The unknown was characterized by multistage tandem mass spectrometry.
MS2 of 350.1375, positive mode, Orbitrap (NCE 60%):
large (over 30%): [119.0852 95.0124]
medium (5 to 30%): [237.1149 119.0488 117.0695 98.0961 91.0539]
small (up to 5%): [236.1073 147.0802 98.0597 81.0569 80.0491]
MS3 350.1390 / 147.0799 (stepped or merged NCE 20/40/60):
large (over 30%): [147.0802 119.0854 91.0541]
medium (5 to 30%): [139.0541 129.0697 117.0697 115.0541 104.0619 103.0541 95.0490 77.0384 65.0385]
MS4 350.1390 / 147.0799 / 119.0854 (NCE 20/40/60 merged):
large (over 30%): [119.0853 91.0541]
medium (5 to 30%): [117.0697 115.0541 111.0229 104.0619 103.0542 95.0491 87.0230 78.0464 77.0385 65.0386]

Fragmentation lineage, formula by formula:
C21H20NO4+, minus C11H9NO3 gives C10H11O+, minus CO gives C9H11+
1. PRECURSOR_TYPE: [M+H]+
2. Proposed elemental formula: C21H19NO4
3. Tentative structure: c1cc(C(=O)C(C)Oc2cccc(NC(=O)c3ccco3)c2)ccc1C
